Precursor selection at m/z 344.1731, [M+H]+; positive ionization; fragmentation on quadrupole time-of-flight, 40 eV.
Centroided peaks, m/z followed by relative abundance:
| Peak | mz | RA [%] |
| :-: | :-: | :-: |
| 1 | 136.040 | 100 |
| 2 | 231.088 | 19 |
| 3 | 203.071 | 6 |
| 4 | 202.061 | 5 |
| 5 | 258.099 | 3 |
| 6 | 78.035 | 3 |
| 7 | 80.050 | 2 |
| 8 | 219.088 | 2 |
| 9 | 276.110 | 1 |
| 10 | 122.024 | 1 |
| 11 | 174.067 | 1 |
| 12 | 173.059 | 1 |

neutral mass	343.1644
precursor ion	C17H22N5O3+
fragments	258.099 C12H12N5O2+, 231.088 C11H11N4O2+, 202.061 C10H8N3O2+, 136.040 C7H6NO2+
formula	C17H21N5O3
rdbe	10
groups	amide, methoxy, pyridine, pyrazole
smiles	COc1ncccc1C(=O)Nc1cnn(CC(=O)NC2CCCC2)c1
